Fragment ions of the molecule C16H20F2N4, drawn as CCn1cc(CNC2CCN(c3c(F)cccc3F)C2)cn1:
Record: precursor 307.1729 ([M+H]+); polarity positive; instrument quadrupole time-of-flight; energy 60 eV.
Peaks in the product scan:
5-30%: m/z 91.054
>30%: m/z 81.045 109.076
